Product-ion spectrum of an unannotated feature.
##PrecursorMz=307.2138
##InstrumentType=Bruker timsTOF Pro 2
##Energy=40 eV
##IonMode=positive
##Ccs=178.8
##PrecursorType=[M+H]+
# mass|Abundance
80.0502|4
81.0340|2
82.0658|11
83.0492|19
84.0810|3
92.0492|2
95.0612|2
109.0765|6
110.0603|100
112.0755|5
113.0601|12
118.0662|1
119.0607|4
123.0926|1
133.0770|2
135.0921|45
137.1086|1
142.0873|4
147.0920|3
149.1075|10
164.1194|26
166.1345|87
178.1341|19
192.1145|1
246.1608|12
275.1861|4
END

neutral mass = 306.2056
precursor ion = C16H27N4O2+
fragments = 166.1345 C9H16N3+; 135.0921 C8H11N2+; 110.0603 C6H8NO+
formula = C16H26N4O2
rdbe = 6
groups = amide, methoxy, secondary amine, piperidine, pyrrolidine, pyrazole
smiles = COCC1(C(=O)N2CCC(c3cc(C)n[nH]3)CC2)CCNC1
